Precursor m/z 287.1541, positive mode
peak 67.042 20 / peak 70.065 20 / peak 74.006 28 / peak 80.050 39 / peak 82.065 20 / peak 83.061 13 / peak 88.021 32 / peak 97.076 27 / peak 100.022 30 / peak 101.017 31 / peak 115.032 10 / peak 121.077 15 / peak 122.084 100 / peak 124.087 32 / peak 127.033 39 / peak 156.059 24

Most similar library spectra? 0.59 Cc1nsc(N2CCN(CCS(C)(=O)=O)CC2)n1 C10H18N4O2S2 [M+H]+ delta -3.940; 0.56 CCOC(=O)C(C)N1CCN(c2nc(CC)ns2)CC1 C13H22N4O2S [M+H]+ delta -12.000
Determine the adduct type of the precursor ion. [M+H]+
Predicted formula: C12H22N4O2S
MS2 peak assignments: 127.033 C5H7N2S+; 122.084 C7H10N2+; 101.017 C3H5N2S+; 97.076 C5H9N2+; 80.050 C5H6N+
Structure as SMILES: CCc1nsc(N2CCN(CC(O)COC)CC2)n1
Instrument: Bruker timsTOF Pro 2
Collision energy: 60 eV
Collision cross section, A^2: 170.1
